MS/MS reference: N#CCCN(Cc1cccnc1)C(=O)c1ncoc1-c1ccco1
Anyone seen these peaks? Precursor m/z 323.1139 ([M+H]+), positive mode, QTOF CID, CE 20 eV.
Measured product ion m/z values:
92.0496:15 162.0192:61 227.0820:8 253.0611:24 323.1142:100
CCS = 175.5
